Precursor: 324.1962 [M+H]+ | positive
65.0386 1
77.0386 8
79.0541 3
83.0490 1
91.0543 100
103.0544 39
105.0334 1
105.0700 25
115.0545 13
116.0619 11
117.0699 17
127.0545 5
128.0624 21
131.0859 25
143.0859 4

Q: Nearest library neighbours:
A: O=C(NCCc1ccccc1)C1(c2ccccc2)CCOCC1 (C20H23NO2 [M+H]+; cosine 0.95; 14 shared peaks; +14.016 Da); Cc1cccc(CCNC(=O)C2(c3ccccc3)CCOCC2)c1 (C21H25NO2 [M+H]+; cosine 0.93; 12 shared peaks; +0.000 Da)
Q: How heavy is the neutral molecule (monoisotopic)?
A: 323.1885
Q: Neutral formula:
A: C21H25NO2
Q: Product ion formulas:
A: 131.0859 C10H11+, 128.0624 C10H8+, 117.0699 C9H9+, 116.0619 C9H8+, 115.0545 C9H7+, 105.0700 C8H9+, 103.0544 C8H7+, 91.0543 C7H7+
Q: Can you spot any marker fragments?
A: 91.0543 = benzyl/tropylium, 77.0386 = phenyl
Q: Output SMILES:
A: O=C(NCCCc1ccccc1)C1(c2ccccc2)CCOCC1
Q: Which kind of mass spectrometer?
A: Bruker timsTOF Pro 2
Q: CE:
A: 60 eV
Q: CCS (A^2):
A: 171.8
